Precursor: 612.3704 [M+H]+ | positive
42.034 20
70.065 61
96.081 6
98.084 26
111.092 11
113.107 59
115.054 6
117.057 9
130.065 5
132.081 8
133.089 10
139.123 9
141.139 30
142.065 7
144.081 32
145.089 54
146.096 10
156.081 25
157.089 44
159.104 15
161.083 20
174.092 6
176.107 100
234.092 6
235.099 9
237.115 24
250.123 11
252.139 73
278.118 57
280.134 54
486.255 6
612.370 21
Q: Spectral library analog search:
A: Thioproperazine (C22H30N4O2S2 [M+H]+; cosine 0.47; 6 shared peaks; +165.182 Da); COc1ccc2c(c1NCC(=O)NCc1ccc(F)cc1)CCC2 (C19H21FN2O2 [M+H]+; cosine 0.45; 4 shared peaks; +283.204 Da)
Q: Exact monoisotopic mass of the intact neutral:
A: 611.3636
Q: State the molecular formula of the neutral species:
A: C37H46FN5O2
Q: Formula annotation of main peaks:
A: 280.134 C18H18NO2+, 278.118 C18H16NO2+, 252.139 C17H18NO+, 176.107 C11H14NO+, 144.081 C10H10N+, 141.139 C8H17N2+, 113.107 C6H13N2+, 70.065 C4H8N+
Q: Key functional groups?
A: amide; tertiary amine; benzene ring; indole; piperazine; aryl fluoride
Q: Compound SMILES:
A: Cc1c(C)n(CCCN2CCN(C)CC2)c2ccc(Oc3cccc(C(=O)N4CCN(CCc5ccc(F)cc5)CC4)c3)cc12
Q: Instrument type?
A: Orbitrap ID-X, MSn scans merged into one pseudo-MS2
Q: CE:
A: merged NCE 20/40/45/60
